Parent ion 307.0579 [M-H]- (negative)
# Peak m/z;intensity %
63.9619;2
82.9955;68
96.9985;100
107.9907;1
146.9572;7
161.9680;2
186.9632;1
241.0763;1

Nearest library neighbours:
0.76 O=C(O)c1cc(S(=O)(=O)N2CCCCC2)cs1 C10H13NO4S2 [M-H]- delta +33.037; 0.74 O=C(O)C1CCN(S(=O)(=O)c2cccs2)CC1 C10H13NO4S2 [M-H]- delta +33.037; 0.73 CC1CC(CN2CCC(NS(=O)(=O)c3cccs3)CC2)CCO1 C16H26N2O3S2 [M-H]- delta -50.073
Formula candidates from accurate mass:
C14H16N2O2S2 (-0.5 ppm), C19H10F2O2 (+0.9 ppm), C9H17ClN6S2 (+2.3 ppm), C8H13ClF4N4O2 (-3.7 ppm), C11H17FN2O3S2 (-4.2 ppm); 38 CHNOPSFCl formulas within 5 ppm
Molecular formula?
C14H16N2O2S2
Give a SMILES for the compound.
CCCN=C(NS(=O)(=O)c1cccs1)c1ccccc1
Instrument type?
Orbitrap ID-X
Energy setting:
NCE 60%
